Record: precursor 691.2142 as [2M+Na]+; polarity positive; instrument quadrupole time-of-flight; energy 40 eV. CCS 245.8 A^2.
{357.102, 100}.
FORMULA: C17H16F2N2O3
